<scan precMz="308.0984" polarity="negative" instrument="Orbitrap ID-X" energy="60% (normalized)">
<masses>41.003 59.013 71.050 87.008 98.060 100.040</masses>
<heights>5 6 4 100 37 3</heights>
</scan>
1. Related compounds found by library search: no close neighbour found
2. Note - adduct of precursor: [M-H]-
3. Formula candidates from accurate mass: C11H19NO9 (-1.0 ppm), C7H19Cl2F2N7 (+3.1 ppm), C12H20FNO5S (+3.4 ppm); 21 CHNOPSFCl formulas within 5 ppm
4. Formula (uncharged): C11H19NO9
5. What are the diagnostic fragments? 59.013 = acetate or sugar cross-ring ion
6. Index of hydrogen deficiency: 3
7. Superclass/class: Carbohydrates and carbohydrate conjugates
8. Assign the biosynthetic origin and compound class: Carbohydrates / Aminosugars and aminoglycosides
9. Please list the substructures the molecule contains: carboxylic acid; amide; alcohol
10. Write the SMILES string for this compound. CC(=O)NC1C(O)CC(O)(C(=O)O)OC1C(O)C(O)CO
11. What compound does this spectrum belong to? N-acetylneuraminic acid
